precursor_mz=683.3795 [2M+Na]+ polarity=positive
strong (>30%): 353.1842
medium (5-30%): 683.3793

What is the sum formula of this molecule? C19H26N2O3. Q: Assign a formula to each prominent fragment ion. 353.1842 C19H26N2NaO3+. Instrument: Bruker timsTOF Pro 2. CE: 20 eV. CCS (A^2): 259.8.
